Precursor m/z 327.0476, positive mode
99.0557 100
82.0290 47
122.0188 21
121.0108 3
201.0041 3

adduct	[M+H]+
candidate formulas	C16H13F3S2 (-2.3 ppm), C13H14N2O4S2 (+2.5 ppm), C7H10F4N2O8 (+9.2 ppm), C16H8ClFN4O (+10.0 ppm); 107 CHNOPSFCl formulas within 10 ppm
formula	C13H14N2O4S2
fragments	122.0188 C7H6S+, 121.0108 C7H5S+, 99.0557 C4H7N2O+, 82.0290 C4H4NO+
smiles	Cc1cc(NC(=O)CSc2ccc(S(C)(=O)=O)cc2)on1
instrument	Bruker timsTOF Pro 2
collision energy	40 eV
ccs	158.9
